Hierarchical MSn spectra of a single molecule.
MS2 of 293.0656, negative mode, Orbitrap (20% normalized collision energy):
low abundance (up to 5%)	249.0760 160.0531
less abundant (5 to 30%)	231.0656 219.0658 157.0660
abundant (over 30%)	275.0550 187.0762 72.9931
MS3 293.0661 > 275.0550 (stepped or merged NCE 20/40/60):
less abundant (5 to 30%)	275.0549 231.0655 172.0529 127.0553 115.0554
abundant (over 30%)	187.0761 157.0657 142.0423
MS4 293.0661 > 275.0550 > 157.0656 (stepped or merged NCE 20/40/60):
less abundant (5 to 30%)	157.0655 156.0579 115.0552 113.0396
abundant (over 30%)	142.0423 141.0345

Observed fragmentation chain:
C14H13O7- -(H2O)-> C14H11O6-
1. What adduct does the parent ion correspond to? [M-H]-
2. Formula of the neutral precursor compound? C14H14O7
3. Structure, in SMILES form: O=c1oc(CC(O)C(=O)O)cc2cc(OC)cc(OC)c12
